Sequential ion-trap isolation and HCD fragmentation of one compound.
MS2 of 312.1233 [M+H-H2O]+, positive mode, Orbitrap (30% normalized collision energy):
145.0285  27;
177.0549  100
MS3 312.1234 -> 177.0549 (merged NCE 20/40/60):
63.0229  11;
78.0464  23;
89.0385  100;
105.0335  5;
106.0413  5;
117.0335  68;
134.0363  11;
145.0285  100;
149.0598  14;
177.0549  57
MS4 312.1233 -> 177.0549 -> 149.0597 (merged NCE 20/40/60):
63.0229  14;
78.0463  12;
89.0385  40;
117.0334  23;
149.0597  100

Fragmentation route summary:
C18H18NO4+ -(C8H9NO)-> C10H9O3+ -(CO)-> C9H9O2+
formula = C18H19NO5
smiles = COc1cc(C=CC(=O)NCC(O)c2ccc(O)cc2)ccc1O
name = N-trans-Feruloyloctopamine
reported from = Solanum melongena, Caroxylon tetrandrum, among others
